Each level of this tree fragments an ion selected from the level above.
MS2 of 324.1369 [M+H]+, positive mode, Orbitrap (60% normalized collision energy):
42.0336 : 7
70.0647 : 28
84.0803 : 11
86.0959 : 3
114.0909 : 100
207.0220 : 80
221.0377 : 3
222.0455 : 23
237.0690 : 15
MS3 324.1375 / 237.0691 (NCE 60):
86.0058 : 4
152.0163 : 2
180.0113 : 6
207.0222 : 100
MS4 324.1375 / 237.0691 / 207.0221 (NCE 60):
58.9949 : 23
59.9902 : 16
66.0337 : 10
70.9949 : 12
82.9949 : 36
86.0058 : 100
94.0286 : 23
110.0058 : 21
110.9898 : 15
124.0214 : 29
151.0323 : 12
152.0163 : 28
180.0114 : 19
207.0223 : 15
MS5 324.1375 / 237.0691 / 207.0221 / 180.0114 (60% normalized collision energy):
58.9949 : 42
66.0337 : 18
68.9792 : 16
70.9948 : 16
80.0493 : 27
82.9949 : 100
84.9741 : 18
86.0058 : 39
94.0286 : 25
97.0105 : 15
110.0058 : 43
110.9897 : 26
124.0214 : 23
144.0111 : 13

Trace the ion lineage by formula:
C15H22N3O3S+, minus C4H9NO gives C11H13N2O2S+, minus C2H6 gives C9H7N2O2S+, minus CHN gives C8H6NO2S+
What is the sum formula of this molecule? C15H21N3O3S
Connectivity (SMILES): O1CCN(CCNc2nc3c(OC)ccc(OC)c3s2)CC1
